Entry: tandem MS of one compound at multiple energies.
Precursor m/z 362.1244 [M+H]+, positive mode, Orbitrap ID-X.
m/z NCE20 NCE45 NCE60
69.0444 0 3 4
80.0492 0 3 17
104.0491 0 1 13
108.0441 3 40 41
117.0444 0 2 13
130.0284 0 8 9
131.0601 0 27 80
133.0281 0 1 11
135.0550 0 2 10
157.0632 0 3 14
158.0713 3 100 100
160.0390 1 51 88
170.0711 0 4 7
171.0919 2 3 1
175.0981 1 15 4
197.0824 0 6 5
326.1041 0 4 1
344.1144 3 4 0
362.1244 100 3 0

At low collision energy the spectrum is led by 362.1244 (C19H16N5O3+); at high energy, 158.0713 (C9H8N3+) takes over.
Peak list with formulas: 175.0981 C9H11N4+; 160.0390 C9H6NO2+; 158.0713 C9H8N3+; 157.0632 C9H7N3+; 133.0281 C8H5O2+; 131.0601 C8H7N2+; 117.0444 C7H5N2+; 104.0491 C7H6N+
Which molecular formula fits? C19H15N5O3
Structure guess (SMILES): O=C(CN1C(=O)c2ccccc2C1=O)NCc1cccnc1-n1ccnc1
